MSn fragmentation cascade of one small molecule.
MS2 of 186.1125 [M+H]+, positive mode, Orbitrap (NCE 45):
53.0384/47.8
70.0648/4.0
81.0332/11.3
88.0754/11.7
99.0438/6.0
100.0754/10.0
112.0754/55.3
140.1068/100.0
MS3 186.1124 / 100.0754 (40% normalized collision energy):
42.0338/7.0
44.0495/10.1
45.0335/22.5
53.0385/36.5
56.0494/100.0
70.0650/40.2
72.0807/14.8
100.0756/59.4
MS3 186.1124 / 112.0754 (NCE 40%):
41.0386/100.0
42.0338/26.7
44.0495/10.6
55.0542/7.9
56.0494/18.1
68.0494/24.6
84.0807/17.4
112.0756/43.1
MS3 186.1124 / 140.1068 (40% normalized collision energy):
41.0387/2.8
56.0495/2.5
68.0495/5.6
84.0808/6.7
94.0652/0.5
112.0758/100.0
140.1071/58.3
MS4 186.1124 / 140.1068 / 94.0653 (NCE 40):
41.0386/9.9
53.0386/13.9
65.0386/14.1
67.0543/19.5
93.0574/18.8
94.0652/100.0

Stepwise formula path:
C9H16NO3+, minus C4H6O2 gives C5H10NO+
C9H16NO3+, minus C3H6O2 gives C6H10NO+
C9H16NO3+, minus CH2O2 gives C8H14NO+, minus C2H6O gives C6H8N+
1. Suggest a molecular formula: C9H15NO3
2. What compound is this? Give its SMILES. O=C(O)C1(N2CCOCC2)CCC1
